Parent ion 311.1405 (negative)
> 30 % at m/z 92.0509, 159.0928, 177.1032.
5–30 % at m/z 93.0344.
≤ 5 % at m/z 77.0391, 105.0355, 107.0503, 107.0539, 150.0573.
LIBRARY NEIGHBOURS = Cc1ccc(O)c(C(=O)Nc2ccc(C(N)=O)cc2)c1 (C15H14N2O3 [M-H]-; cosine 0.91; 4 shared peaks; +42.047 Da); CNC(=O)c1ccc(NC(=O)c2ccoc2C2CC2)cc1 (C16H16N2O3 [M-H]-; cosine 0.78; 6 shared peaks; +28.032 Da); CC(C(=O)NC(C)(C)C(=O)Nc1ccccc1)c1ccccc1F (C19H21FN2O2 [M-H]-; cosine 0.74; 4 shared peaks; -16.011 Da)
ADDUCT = [M-H]-
FORMULA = C18H20N2O3
FRAGMENTS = 105.0355 C7H5O-; 93.0344 C6H5O-
SMILES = NC(=O)CCCNC(=O)C(Oc1ccccc1)c1ccccc1
NAME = 4-(2-phenoxy-2-phenylacetamido)butanamide
INSTRUMENT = Bruker timsTOF Pro 2
COLLISION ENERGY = stepped 20/40/60 eV
CCS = 177.0
